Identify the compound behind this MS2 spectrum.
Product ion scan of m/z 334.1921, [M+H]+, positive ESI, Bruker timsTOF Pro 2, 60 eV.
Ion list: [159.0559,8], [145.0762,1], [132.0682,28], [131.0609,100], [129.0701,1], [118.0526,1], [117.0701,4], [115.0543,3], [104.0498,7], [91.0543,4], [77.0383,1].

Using [M+H]+, the arithmetic 334.1921 - 1.0073 gives 333.1848 Da for M.
My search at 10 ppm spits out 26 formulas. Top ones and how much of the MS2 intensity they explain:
C18H24FN3O2 -1.3 ppm, 100%
C21H23N3O +2.1 ppm, 100%
C16H23F4N3 +6.0 ppm, 29%
C14H20FN9 +6.8 ppm, 95%
C18H27N3OS -8.0 ppm, 100%
Result: C21H23N3O (+2.1 ppm, RDBE 12). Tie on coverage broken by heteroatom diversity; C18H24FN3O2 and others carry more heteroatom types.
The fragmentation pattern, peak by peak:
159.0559 C9H7N2O+, loss of C12H17N
132.0682 C8H8N2+, loss of C13H16NO
131.0609 C8H7N2+, loss of C13H17NO
117.0701 C9H9+, loss of C12H15N3O
104.0498 C7H6N+, loss of C14H18N2O
91.0543 C7H7+, loss of C14H17N3O; benzyl/tropylium
Fragments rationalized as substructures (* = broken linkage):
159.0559 *C(=O)Cc1c[nH]c2ncccc12
132.0682 *Cc1c[nH]c2ncccc12
131.0609 *Cc1c[nH]c2ncccc12
117.0701 *CCC(*)c1ccccc1
Confirmed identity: 1-(2,2-dimethyl-3-phenylpyrrolidin-1-yl)-2-{1H-pyrrolo[2,3-b]pyridin-3-yl}ethan-1-one, C21H23N3O, CC1(C)C(c2ccccc2)CCN1C(=O)Cc1c[nH]c2ncccc12
